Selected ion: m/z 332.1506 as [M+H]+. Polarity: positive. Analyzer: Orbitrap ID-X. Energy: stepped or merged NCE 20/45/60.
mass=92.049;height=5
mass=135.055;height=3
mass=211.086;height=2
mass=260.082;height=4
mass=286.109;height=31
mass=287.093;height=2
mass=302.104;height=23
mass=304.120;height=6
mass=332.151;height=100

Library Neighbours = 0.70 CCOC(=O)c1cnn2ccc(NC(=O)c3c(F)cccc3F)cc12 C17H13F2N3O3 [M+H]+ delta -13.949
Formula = C19H17N5O
Fragments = 304.120 C17H14N5O+; 302.104 C17H12N5O+; 286.109 C17H12N5+; 92.049 C6H6N+
Smiles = c1cccc(Nc2ncnc3c2cnn3-c2ccccc2)c1OCC
Name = N-(2-ethoxyphenyl)-1-phenyl-1H-pyrazolo[3,4-d]pyrimidin-4-amine
